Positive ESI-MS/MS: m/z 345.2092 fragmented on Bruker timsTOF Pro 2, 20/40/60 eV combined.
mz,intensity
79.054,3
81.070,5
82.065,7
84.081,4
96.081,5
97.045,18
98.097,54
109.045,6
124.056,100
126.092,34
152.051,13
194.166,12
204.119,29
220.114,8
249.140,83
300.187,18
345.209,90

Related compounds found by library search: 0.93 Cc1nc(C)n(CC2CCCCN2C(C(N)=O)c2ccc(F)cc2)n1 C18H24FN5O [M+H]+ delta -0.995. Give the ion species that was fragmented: [M+H]+. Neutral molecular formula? C19H25FN4O. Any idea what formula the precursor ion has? C19H26FN4O+. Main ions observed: 249.140 C14H18FN2O+; 204.119 C13H15FN+; 126.092 C7H12NO+; 124.056 C7H7FN+; 98.097 C6H12N+. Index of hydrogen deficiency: 9. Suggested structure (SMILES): Cc1cc(C)n(CC2CCCCN2C(C(N)=O)c2ccc(F)cc2)n1.
